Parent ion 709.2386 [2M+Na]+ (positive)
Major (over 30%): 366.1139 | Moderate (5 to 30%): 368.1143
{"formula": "C19H21NO3S", "instrument": "Bruker timsTOF Pro 2", "collision_energy": "40 eV", "ccs": "260.4"}
